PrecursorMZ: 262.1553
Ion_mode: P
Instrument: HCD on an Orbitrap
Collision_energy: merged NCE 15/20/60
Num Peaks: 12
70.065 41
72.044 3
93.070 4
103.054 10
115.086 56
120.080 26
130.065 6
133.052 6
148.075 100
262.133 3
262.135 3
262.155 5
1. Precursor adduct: [M+H]+
2. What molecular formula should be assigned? C14H19N3O2
3. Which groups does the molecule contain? amide, secondary amine, pyridine, pyrrolidine
4. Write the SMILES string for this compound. O=C(NC1CCCc2[nH]c(=O)ccc21)C1CCCN1
